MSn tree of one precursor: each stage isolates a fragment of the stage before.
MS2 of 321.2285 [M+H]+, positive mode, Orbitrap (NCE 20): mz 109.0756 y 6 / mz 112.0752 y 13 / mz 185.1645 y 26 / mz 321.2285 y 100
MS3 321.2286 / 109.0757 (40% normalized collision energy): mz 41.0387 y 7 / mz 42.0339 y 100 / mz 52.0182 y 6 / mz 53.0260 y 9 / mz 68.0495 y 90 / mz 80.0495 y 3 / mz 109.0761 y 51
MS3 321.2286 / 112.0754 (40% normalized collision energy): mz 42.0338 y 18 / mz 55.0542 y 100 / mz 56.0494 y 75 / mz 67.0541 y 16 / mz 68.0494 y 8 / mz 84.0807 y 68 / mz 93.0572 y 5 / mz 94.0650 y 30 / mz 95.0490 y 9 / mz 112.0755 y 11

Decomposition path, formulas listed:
C17H29N4O2+, minus C11H20N2O2 gives C6H9N2+
C17H29N4O2+, minus C11H19N3O gives C6H10NO+
FORMULA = C17H28N4O2
SMILES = Cc1n[nH]c(C)c1CC(=O)N1CCC(C(=O)NCC(C)C)CC1
